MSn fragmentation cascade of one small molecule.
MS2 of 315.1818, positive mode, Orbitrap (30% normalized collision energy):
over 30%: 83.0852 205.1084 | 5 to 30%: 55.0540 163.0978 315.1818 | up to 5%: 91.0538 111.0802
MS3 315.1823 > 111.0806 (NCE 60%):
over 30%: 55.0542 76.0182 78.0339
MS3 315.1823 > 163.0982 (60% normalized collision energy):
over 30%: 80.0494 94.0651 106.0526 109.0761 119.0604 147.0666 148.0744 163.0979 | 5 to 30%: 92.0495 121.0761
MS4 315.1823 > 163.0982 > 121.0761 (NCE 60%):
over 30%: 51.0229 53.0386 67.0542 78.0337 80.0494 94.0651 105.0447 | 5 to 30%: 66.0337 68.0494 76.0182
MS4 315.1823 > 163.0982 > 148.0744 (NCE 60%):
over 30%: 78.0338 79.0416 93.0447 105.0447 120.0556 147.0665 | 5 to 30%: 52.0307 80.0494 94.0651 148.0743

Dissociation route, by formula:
C17H23N4O2+ -(C10H12N4O)-> C7H11O+
C17H23N4O2+ -(C9H12O2)-> C8H11N4+ -(CH2N2)-> C7H9N2+
C17H23N4O2+ -(C9H12O2)-> C8H11N4+ -(CH3)-> C7H8N4+
Adduct: [M+H]+
Formula: C17H22N4O2
Smiles: Cc1cc(C)c(-c2noc(C)n2)c(NC(=O)C2CCCCC2)n1
Name: N-[4,6-DIMETHYL-3-(5-METHYL-1,2,4-OXADIAZOL-3-YL)PYRIDIN-2-YL]CYCLOHEXANECARBOXAMIDE
